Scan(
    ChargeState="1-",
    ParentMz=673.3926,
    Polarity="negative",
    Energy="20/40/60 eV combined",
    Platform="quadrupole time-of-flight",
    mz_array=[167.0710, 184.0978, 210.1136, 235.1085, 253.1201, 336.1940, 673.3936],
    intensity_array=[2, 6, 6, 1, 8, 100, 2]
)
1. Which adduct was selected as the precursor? [2M-H]-
2. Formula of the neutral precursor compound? C17H27N3O4
3. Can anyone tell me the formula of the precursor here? C34H53N6O8-
4. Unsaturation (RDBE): 6
5. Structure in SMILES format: CC(NC(=O)CC1CCC(C(=O)O)CC1)c1nc(C(C)(C)C)no1
6. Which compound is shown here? 4-({[1-(3-tert-butyl-1,2,4-oxadiazol-5-yl)ethyl]carbamoyl}methyl)cyclohexane-1-carboxylic acid
